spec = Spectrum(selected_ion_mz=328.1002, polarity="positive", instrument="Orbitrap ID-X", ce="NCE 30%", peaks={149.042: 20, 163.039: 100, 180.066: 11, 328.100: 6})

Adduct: [M+H-H2O]+
Candidate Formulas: C18H19NO4S (0.0 ppm), C8H15ClF3N9O (-1.5 ppm), C9H18F6N3O2P (-1.7 ppm); 39 CHNOPSFCl formulas within 5 ppm
Formula: C18H19NO4S
Rdbe: 10
Smiles: COC(=O)c1ccc(C(=O)NCC2(O)CCCc3sccc32)cc1
